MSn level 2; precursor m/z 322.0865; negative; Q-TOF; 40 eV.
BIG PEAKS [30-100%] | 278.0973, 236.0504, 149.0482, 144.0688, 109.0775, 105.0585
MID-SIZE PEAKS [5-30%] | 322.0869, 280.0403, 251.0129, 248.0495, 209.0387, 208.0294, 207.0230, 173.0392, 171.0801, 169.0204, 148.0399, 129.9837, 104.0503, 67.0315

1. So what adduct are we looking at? [M-H]-
2. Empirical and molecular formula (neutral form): C14H17N3O4S
3. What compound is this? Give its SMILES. Cc1cc(NS(=O)(=O)c2cnn(C(C)C)c2)ccc1C(=O)O
4. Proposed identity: 2-methyl-4-[1-(propan-2-yl)-1H-pyrazole-4-sulfonamido]benzoic acid
